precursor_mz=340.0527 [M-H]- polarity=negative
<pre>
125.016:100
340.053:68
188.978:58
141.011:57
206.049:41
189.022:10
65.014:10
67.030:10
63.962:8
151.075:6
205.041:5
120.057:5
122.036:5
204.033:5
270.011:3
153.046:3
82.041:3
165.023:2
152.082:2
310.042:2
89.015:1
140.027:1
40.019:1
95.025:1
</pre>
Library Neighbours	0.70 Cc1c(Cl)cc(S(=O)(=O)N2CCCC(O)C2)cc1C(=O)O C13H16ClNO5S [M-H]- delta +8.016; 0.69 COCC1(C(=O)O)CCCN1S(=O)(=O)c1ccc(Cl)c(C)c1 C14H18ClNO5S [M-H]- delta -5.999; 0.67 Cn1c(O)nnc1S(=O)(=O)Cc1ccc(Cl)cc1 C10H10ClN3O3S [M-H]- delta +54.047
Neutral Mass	341.0601
Formula	C14H16ClN3O3S
Precursor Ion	C14H15ClN3O3S-
Smiles	c1cc(Cl)c(C)cc1S(=O)(=O)Nc1ccnn1C1CCOC1
Instrument	Orbitrap ID-X, MSn scans merged into one pseudo-MS2
Collision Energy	NCE 20/40/45/60 merged
